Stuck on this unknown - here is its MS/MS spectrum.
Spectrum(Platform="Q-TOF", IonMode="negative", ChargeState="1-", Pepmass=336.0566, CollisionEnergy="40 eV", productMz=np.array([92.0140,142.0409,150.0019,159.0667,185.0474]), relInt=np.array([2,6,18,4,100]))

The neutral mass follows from [M-H]- as 336.0566 + 1.0073 = 337.0639 Da.
95 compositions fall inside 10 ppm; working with C16H11N5O2S (+1.6 ppm; RDBE 14).
Fragment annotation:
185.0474 C9H5N4O-, loss of C7H5NOS
159.0667 C8H7N4-, loss of C8H3NO2S
150.0019 C7H4NOS-, loss of C9H6N4O
142.0409 C8H4N3-, loss of C8H6N2O2S
ID: c1c(NC(=O)c2csc(-c3ccoc3)n2)cccc1-c1nnc[nH]1  FORMULA: C16H11N5O2S
